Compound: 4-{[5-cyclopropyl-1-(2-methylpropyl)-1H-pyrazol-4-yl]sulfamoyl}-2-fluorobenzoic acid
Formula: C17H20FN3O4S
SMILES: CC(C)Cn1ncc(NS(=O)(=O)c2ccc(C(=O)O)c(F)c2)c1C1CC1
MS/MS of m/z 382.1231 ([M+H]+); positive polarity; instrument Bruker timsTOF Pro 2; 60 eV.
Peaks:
Major at m/z 95.061 105.045 [C6H5N2+] 108.056 122.072 [C6H8N3+] 136.087 [C7H10N3+].
Moderate at m/z 68.050 78.034 92.050 96.057 107.061 [C6H7N2+] 109.076 [C6H9N2+] 119.061 [C7H7N2+].
Ion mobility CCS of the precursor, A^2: 189.8
